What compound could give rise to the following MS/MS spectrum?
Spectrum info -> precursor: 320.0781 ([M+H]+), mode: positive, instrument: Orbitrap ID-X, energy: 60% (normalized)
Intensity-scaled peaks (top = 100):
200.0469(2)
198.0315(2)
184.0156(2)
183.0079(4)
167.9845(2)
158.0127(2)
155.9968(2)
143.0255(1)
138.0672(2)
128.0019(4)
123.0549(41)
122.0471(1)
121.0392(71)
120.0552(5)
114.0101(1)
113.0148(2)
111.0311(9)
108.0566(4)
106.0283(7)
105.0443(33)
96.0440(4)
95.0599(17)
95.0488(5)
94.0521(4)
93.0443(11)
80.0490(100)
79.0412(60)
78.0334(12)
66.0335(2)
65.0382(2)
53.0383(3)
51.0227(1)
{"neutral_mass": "319.0724", "precursor_ion": "C15H15ClN3O3+", "fragments": "121.0392 C6H5N2O+, 80.0490 C5H6N+, 79.0412 C5H5N+", "formula": "C15H14ClN3O3", "rdbe": "10", "groups": "amide; methoxy; benzene ring; pyridine; aryl chloride", "smiles": "COc1cc(Cl)c(C=NNC(=O)c2ccncc2)cc1OC"}
